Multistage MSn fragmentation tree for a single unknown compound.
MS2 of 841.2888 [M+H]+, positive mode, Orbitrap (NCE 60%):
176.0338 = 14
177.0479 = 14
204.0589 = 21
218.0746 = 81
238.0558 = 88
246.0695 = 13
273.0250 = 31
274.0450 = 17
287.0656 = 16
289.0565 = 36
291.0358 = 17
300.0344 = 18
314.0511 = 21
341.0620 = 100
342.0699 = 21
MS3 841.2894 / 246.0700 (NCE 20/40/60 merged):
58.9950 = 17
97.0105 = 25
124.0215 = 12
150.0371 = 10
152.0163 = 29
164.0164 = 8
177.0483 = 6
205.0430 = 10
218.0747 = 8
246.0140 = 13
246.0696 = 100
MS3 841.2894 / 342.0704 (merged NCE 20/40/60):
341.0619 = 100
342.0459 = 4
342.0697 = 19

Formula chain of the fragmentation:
C42H46ClN8O7S+, minus C30H34ClN5O6 gives C12H12N3OS+
Question: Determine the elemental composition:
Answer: C42H45ClN8O7S
Question: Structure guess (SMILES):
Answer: Cc1sc2c(c1C)C(c1ccc(Cl)cc1)=NC(CC(=O)NCCCCCCCCNC(=O)COc1cccc3c1C(=O)N(C1CCC(=O)NC1=O)C3=O)c1nnc(C)n1-2
Question: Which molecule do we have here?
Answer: dBET6
